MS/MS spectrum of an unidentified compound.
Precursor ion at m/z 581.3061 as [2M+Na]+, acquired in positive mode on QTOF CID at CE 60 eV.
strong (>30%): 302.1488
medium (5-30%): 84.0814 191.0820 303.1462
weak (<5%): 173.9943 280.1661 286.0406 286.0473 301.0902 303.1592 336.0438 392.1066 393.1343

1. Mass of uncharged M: 279.1583
2. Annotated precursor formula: C28H42N6NaO6+
3. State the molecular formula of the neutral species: C14H21N3O3
4. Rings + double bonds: 6
5. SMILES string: CC(C)c1cc(C(=O)N2CCC(C(=O)O)CC2)nn1C
6. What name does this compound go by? 1-[1-methyl-5-(propan-2-yl)-1H-pyrazole-3-carbonyl]piperidine-4-carboxylic acid
